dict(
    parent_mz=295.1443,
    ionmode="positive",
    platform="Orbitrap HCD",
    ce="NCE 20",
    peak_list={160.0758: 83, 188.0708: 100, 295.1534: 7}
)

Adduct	[M+H]+
Formula	C18H18N2O2
Fragments	188.0708 C11H10NO2+; 160.0758 C10H10NO+
Smiles	O=C(CN1CCc2ccccc2C1=O)NCc1ccccc1
